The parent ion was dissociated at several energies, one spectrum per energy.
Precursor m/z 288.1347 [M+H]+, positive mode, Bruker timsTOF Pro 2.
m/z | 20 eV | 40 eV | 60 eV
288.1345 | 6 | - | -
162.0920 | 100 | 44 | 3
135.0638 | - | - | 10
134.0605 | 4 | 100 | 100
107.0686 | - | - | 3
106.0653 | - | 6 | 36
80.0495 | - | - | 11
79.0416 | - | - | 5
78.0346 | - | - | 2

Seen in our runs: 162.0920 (C10H12NO+) tops the low-energy scan, 134.0605 (C8H8NO+) tops the high-energy scan.
1. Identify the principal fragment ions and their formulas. 162.0920 C10H12NO+, 134.0605 C8H8NO+, 106.0653 C7H8N+, 80.0495 C5H6N+
2. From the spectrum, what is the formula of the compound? C15H17N3O3
3. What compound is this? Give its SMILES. Cc1cc(C(=O)NC2CCCOC2c2ccncc2)no1
4. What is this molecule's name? 5-methyl-N-[(2R,3S)-2-(pyridin-4-yl)oxan-3-yl]-1,2-oxazole-3-carboxamide
